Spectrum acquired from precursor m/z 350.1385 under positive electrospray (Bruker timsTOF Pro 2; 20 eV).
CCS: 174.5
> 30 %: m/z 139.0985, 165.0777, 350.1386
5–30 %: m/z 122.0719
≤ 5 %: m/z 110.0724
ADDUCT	[M+H]+
NEUTRAL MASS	349.1306
PRECURSOR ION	C16H21ClN5O2+
FRAGMENTS	165.0777 C7H9N4O+; 139.0985 C6H11N4+; 122.0719 C6H8N3+
FORMULA	C16H20ClN5O2
RDBE	9
GROUPS	urea; benzene ring; aryl chloride
SMILES	CC(CNC(=O)NCc1nnc2n1CCC2)Oc1cccc(Cl)c1
NAME	1-[2-(3-chlorophenoxy)propyl]-3-({5H,6H,7H-pyrrolo[2,1-c][1,2,4]triazol-3-yl}methyl)urea
